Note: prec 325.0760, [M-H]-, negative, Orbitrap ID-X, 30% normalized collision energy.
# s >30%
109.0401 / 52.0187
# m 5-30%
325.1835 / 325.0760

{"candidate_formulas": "C16H14N4O2S (-1.4 ppm), C9H19F4N2O2PS (-2.5 ppm), C11H17F3N4S2 (-4.3 ppm); 38 CHNOPSFCl formulas within 5 ppm", "formula": "C16H14N4O2S", "fragments": "109.0401 C5H5N2O-", "smiles": "Cn1nc(C(=O)NCc2cccnc2-c2cccs2)ccc1=O"}
